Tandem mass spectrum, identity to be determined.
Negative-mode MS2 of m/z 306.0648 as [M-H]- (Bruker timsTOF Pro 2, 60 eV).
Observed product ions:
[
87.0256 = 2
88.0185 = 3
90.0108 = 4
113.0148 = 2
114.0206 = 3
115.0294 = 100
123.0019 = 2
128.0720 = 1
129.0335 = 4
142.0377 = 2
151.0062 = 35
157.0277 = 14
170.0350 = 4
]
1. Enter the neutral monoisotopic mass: 307.0724
2. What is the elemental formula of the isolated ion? C14H13ClN3O3-
3. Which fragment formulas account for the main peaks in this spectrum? 170.0350 C9H4N3O-; 151.0062 C7H4ClN2-; 115.0294 C7H3N2-
4. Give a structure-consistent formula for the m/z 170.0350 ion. C9H4N3O-
5. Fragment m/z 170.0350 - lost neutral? C5H9ClO2
6. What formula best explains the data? C14H14ClN3O3
7. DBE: 9
8. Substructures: carboxylic acid, amide, pyridine, pyrrolidine, pyrazole, aryl chloride
9. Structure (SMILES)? n1cc(C(=O)N2CCCC2CC(=O)O)c2c(Cl)cccn12
